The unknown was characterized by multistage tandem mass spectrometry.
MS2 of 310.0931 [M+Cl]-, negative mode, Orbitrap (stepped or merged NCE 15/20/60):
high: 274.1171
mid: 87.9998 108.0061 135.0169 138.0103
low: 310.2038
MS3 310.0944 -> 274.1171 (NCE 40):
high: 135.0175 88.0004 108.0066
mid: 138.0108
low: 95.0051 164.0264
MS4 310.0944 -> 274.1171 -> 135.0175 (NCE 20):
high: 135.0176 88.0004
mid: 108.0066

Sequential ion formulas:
C12H16ClF3N3O- -(ClH)-> C12H15F3N3O- -(C8H13NO)-> C4H2F3N2-
- What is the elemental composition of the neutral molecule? C12H16F3N3O
- SMILES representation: CC(C)C1CC(NC(=O)c2[nH]ncc2C(F)(F)F)C1
